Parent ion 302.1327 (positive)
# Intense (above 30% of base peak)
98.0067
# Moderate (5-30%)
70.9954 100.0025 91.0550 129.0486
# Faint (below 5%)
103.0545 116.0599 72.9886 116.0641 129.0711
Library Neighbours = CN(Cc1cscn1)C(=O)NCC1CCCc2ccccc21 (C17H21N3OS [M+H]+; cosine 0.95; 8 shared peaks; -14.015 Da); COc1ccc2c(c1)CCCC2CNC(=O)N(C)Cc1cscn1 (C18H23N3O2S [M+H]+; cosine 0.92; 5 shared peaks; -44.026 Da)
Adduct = [M+H]+
Formula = C16H19N3OS
Fragments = 129.0486 C5H9N2S+, 98.0067 C4H4NS+, 91.0550 C7H7+
Smiles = CN(Cc1cscn1)C(=O)NCC1(c2ccccc2)CC1
Instrument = Bruker timsTOF Pro 2
Collision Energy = 60 eV
Ccs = 168.8
